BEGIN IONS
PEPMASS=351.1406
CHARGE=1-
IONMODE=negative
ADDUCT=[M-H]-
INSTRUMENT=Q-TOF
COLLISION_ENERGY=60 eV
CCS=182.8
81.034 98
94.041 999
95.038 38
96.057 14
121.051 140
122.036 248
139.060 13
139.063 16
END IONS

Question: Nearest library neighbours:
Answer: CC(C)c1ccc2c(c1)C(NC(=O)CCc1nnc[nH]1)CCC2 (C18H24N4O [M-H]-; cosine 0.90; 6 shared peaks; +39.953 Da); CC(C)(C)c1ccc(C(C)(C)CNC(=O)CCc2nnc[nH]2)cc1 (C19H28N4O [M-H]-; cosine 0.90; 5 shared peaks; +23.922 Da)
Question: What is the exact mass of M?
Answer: 352.1482
Question: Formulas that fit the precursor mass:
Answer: C15H21FN6OS (-0.8 ppm), C14H20N6O5 (-4.7 ppm), C15H26FO6P (+7.9 ppm), C12H24F4N2O3S (+9.9 ppm); 67 CHNOPSFCl formulas within 10 ppm
Question: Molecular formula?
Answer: C15H21FN6OS
Question: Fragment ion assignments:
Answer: 122.036 C5H4N3O-; 121.051 C5H5N4-; 94.041 C4H4N3-; 81.034 C5H5O-
Question: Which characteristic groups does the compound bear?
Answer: amide; tertiary amine; pyrrolidine; thiazole
Question: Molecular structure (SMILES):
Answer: c1(CN2CC(F)CC2CNC(=O)CCc2nnc[nH]2)csc(C)n1
